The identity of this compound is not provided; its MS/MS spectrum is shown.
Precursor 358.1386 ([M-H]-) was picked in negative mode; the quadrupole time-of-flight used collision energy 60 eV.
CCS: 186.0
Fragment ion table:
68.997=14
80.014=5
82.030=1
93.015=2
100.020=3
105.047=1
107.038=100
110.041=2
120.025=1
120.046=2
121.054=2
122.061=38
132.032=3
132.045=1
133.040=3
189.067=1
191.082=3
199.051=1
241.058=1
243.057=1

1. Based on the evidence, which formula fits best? C16H20F3N3O3
2. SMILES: COc1cc(C(=O)NC2CCC(C(F)(F)F)N(C(C)=O)C2)cc(C)n1
3. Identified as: N-[1-acetyl-6-(trifluoromethyl)piperidin-3-yl]-2-methoxy-6-methylpyridine-4-carboxamide
